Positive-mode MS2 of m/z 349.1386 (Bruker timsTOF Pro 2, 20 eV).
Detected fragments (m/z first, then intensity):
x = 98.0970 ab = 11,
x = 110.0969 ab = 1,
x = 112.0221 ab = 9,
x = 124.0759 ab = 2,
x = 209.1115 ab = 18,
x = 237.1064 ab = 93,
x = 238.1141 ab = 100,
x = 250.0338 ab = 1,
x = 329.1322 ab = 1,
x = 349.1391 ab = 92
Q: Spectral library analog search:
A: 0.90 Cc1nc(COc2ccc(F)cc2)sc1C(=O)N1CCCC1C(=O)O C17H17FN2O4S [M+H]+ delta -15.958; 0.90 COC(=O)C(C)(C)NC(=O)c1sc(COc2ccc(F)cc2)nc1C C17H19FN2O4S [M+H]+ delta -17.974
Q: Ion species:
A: [M+H]+
Q: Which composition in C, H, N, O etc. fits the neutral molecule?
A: C18H21FN2O2S
Q: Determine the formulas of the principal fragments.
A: 112.0221 C5H6NS+; 98.0970 C6H12N+
Q: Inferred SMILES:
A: Cc1nc(COc2ccc(F)cc2)sc1C(=O)N1CCC(C)CC1
